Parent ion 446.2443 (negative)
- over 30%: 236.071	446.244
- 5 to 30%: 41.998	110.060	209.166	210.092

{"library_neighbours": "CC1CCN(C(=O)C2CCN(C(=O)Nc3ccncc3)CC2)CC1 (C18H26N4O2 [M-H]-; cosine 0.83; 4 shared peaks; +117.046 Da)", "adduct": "[M-H]-", "formula": "C27H33N3O3", "groups": "amide, urea, benzene ring, piperidine", "smiles": "CC1CCN(C(=O)C2CCN(C(=O)Nc3cccc(-c4ccc5c(c4)CCO5)c3)CC2)CC1", "instrument": "Orbitrap ID-X", "collision_energy": "merged NCE 20/45/60"}
